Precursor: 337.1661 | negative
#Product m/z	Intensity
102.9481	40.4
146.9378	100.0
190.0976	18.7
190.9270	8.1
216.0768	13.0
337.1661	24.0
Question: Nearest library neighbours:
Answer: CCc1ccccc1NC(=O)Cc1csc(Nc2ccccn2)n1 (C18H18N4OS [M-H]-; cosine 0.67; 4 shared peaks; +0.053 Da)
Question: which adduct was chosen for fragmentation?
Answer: [M-H]-
Question: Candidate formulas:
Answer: C11H26N6O4S (-0.7 ppm), C19H22N4O2 (-2.7 ppm), C13H27ClN4O4 (+3.8 ppm); 20 CHNOPSFCl formulas within 5 ppm
Question: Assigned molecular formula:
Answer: C19H22N4O2
Question: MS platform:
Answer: Orbitrap ID-X
Question: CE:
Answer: 30% (normalized)
